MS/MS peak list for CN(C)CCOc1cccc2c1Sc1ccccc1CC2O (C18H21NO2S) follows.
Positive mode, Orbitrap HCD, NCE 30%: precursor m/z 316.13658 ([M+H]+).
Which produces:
**0-5%** 225.03723 [C14H9OS+]
**5-30%** 253.06840 [C16H13OS+] 271.07909 [C16H15O2S+] 298.12651 [C18H20NOS+] 316.13689 [C18H22NO2S+]
**30-100%** 72.08066 [C4H10N+]
